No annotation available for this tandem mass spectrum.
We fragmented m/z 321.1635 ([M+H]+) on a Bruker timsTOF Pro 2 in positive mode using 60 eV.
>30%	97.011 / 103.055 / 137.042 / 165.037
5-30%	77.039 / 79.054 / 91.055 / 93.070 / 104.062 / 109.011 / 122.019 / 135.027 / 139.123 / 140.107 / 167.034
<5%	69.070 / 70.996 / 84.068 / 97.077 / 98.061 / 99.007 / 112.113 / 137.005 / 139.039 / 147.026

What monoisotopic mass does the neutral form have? 320.1558. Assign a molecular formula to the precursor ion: C17H25N2O2S+. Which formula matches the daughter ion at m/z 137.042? C8H9S+. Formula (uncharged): C17H24N2O2S. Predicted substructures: amide; lactam; thiophene. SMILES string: O=C(NCCN1CCCCCC1=O)c1csc2c1CCCC2.
